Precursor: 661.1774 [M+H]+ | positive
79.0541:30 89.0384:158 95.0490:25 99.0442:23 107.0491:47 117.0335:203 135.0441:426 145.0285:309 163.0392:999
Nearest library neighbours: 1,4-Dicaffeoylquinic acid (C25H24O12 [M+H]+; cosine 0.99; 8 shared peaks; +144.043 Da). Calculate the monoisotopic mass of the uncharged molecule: 660.1690. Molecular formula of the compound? C31H32O16. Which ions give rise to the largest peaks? 163.0392 C9H7O3+, 145.0285 C9H5O2+, 135.0441 C8H7O2+. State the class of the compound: Pentacarboxylic acids and derivatives. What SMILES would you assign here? CC(O)(CC(=O)O)CC(=O)OC1C(OC(=O)C=Cc2ccc(O)c(O)c2)CC(O)(C(=O)O)CC1OC(=O)C=Cc1ccc(O)c(O)c1. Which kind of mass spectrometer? Orbitrap ID-X. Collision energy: NCE 60%.
